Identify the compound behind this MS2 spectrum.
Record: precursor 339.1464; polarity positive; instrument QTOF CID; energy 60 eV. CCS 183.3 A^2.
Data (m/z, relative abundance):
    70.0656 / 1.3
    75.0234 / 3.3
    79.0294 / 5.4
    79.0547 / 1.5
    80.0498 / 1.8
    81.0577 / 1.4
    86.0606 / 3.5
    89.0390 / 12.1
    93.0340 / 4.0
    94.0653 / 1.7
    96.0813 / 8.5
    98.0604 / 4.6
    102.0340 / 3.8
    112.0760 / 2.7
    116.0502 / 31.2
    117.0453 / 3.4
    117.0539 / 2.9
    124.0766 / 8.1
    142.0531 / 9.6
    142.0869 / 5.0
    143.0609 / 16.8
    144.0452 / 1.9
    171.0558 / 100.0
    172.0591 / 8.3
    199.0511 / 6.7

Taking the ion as [M+H]+, the neutral mass is 339.1464 - 1.0073 = 338.1391 Da.
10 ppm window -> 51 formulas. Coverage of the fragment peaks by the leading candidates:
C15H19FN4O4 +0.3 ppm, 97%
C18H18N4O3 +3.6 ppm, 100%
C13H19ClN8O +6.2 ppm, 97%
C15H22N4O3S -6.3 ppm, 97%
C12H19N8O2P +6.7 ppm, 100%
Fragment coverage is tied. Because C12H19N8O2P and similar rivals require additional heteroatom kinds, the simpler C18H18N4O3 is chosen (+3.6 ppm; RDBE 12).
Product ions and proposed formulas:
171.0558 C10H7N2O+, loss of C8H12N2O2
143.0609 C9H7N2+, loss of C9H12N2O3
142.0531 C9H6N2+, loss of C9H13N2O3
116.0502 C8H6N+, loss of C10H13N3O3
89.0390 C7H5+, loss of C11H14N4O3
The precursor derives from 1-{1-[3-(pyrazin-2-yloxy)benzoyl]azetidin-3-yl}pyrrolidin-2-one (C18H18N4O3), SMILES O=C(c1cccc(Oc2cnccn2)c1)N1CC(N2CCCC2=O)C1.
